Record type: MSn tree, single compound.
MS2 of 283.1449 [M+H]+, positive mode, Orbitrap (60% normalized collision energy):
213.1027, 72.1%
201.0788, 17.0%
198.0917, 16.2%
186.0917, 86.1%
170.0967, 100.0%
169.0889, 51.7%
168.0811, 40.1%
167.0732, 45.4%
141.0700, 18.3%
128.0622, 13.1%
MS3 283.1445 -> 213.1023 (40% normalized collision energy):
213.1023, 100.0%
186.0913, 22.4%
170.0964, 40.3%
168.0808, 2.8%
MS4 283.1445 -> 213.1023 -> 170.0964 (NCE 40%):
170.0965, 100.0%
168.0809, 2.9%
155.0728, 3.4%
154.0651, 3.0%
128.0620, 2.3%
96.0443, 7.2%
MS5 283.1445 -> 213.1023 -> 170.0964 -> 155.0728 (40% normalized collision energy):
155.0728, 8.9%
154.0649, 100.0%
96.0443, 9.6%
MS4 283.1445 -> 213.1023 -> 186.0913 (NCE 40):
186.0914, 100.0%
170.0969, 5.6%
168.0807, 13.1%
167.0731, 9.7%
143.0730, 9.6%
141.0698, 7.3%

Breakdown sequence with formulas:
C17H19N2O2+ -(C4H6O)-> C13H13N2O+ -(CHNO)-> C12H12N+ -(CH3)-> C11H9N+
C17H19N2O2+ -(C4H6O)-> C13H13N2O+ -(CHN)-> C12H12NO+
FORMULA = C17H18N2O2
SMILES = Cc1cccc(-c2cncc(C(=O)NC3CCOC3)c2)c1
